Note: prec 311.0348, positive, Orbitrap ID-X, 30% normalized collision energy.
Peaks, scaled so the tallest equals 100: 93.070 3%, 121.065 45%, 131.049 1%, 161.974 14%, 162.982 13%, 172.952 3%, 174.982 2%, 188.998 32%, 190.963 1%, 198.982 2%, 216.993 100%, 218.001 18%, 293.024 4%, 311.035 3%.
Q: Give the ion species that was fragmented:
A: [M+H]+
Q: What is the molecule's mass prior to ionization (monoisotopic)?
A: 310.0276
Q: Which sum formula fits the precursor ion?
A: C14H13Cl2N2O2+
Q: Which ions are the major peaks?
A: 216.993 C8H7Cl2N2O+; 188.998 C7H7Cl2N2+; 162.982 C5H5Cl2N2+; 161.974 C8HClNO+; 121.065 C8H9O+
Q: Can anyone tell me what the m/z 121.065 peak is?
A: C8H9O+
Q: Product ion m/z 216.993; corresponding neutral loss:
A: C6H6O
Q: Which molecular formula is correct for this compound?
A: C14H12Cl2N2O2
Q: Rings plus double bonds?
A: 9
Q: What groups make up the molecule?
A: amide; benzene ring; pyridine; aryl chloride
Q: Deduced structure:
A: c1ccccc1OC(C)C(=O)Nc1ncc(Cl)cc1Cl
